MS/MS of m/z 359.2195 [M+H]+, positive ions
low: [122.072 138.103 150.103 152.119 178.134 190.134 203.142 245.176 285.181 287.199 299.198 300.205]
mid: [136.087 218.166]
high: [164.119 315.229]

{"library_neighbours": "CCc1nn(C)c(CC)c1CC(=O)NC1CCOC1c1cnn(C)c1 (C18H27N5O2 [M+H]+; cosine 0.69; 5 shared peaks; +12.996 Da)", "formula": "C18H26N6O2", "precursor_ion": "C18H27N6O2+", "fragments": "315.229 C17H27N6+; 164.119 C9H14N3+; 136.087 C7H10N3+", "neutral_losses": "CO2 (carbon dioxide) to 315.229", "groups": "carboxylic acid, piperidine, pyrimidine", "smiles": "CCn1cnnc1C1CCCN(c2cc(C(C)(C)C)nc(C(=O)O)n2)C1", "instrument": "Bruker timsTOF Pro 2", "collision_energy": "40 eV", "ccs": "186.9"}
